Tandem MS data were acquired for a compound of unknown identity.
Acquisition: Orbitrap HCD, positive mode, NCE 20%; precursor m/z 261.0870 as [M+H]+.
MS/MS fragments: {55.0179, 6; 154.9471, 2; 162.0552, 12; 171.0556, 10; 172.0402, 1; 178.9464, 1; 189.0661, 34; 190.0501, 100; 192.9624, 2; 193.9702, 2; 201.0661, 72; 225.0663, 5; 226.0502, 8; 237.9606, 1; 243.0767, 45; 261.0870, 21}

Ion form [M+H]+; neutral M computed as 261.0870 - 1.0073 = 260.0797.
Against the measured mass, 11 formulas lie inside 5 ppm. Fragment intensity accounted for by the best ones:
C13H12N2O4 +0.1 ppm, 93%
C11H14F2N2OS +0.9 ppm, 53%
C8H13ClN6O2 +3.4 ppm, 6%
C7H13N6O3P +4.0 ppm, 78%
Since C13H12N2O4 explains more fragment intensity than any rival, it was chosen (+0.1 ppm, RDBE 9).
Observed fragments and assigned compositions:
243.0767 C13H11N2O3+, loss of water (H2O)
226.0502 C13H8NO3+, loss of H5NO
225.0663 C13H9N2O2+, loss of two waters (H4O2)
201.0661 C11H9N2O2+, loss of acetic acid (C2H4O2)
189.0661 C10H9N2O2+, loss of C3H4O2
171.0556 C10H7N2O+, loss of C3H6O3
55.0179 C3H3O+, loss of C10H10N2O3
Fragment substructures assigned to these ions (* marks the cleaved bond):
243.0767 *C(=O)CCNC(=O)c1cc2ccccc2c(=O)[nH]1
201.0661 *CNC(=O)c1cc2ccccc2c(=O)[nH]1
189.0661 *NC(=O)c1cc2ccccc2c(=O)[nH]1
55.0179 *CCC(*)=O
The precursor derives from 3-[(1-oxo-1,2-dihydroisoquinolin-3-yl)formamido]propanoic acid (C13H12N2O4), SMILES c1c(C(=O)NCCC(=O)O)[nH]c(=O)c2ccccc12.
